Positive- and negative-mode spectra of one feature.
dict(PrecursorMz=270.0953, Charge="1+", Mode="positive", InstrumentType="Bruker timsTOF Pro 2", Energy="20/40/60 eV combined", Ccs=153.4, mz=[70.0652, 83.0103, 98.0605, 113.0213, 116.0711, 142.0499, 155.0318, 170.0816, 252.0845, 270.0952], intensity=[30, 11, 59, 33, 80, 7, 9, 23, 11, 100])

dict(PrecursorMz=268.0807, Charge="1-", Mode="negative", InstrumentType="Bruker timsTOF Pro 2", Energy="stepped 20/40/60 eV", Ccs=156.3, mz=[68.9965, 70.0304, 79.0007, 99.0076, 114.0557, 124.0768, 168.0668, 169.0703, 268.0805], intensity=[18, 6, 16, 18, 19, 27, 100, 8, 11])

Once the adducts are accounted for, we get 269.0880 from 270.0953 as [M+H]+; 269.0880 from 268.0807 as [M-H]-.
Question: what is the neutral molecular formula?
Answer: C10H14F3NO4
Question: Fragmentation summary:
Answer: from the [M+H]+ precursor, 170.0816 C8H12NO3+; 116.0711 C5H10NO2+; 113.0213 C3H4F3O+; 98.0605 C5H8NO+; 70.0652 C4H8N+
Question: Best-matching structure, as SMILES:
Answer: C1C(C(=O)O)CCN1C(=O)CCOCC(F)(F)F
